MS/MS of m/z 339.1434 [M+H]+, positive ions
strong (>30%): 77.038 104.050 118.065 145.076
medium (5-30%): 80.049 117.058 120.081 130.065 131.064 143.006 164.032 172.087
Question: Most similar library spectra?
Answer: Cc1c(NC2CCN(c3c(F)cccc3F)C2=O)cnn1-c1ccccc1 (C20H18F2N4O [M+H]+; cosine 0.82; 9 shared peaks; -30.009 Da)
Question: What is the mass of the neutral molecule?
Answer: 338.1354
Question: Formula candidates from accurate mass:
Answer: C18H21ClF2N2 (0.0 ppm), C17H22O7 (-1.3 ppm), C16H17F3N4O (+2.0 ppm), C8H21F3N6O3S (+3.9 ppm); 57 CHNOPSFCl formulas within 10 ppm
Question: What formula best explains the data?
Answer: C16H17F3N4O
Question: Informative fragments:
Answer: 77.038 = phenyl
Question: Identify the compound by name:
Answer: 3-[(5-methyl-1-phenyl-1H-pyrazol-4-yl)amino]-1-(2,2,2-trifluoroethyl)pyrrolidin-2-one
Question: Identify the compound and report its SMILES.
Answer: Cc1c(NC2CCN(CC(F)(F)F)C2=O)cnn1-c1ccccc1
Question: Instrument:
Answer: Bruker timsTOF Pro 2
Question: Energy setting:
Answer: 60 eV
Question: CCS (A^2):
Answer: 177.3
